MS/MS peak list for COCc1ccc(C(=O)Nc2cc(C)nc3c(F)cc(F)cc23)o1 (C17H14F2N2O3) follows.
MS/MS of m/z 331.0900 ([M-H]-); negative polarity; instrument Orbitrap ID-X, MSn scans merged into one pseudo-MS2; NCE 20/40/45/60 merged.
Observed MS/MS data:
m/z	norm. int.	assignment
331.089	100	C17H13F2N2O3-
219.037	64
199.031	56
193.057	42	C10H7F2N2-
111.045	40	C6H7O2-
41.998	12	CNO-
51.024	6	C4H3-
153.026	6
